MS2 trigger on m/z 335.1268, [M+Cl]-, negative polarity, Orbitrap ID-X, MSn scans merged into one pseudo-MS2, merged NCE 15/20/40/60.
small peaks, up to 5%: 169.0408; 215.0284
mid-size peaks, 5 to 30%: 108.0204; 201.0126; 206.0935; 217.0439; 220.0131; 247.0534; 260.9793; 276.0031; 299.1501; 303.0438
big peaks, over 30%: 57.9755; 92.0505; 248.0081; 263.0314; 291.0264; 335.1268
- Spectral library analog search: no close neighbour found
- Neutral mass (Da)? 300.1586
- Which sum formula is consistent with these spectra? C16H20N4O2
- Label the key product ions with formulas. 108.0204 C4H2N3O-, 92.0505 C6H6N-
- Resolved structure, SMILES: O=C(Nc1ccccc1)Nc1cnn(CC2CCOCC2)c1
